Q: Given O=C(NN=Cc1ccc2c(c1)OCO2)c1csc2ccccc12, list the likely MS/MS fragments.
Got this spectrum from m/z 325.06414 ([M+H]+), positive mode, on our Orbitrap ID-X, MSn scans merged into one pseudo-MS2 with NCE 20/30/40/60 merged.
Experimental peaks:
<peaks>
- 65.03844 | 91 C5H5+
- 89.03852 | 85 C7H5+
- 91.05411 | 27 C7H7+
- 121.02827 | 43 C7H5O2+
- 133.01056 | 32 C8H5S+
- 135.02624 | 25 C8H7S+
- 148.03912 | 100 C8H6NO2+
- 149.03438 | 16 C7H5N2O2+
- 161.00545 | 76 C9H5OS+
- 174.05495 | 16
- 191.04499 | 35 C9H7N2O3+
- 325.06394 | 88 C17H13N2O3S+
</peaks>
